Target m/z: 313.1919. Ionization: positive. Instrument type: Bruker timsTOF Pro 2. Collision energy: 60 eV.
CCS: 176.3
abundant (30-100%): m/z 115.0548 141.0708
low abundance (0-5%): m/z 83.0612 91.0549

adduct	[M+H]+
candidate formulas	C19H24N2O2 (+2.7 ppm), C18H29ClO2 (-3.2 ppm), C11H28N4O4S (+4.8 ppm); 25 CHNOPSFCl formulas within 10 ppm
formula	C19H24N2O2
groups	carboxylic acid, tertiary amine, benzene ring, piperazine
smiles	CCC(C(=O)O)N1CCN(Cc2cccc3ccccc23)CC1
name	2-{4-[(naphthalen-1-yl)methyl]piperazin-1-yl}butanoic acid
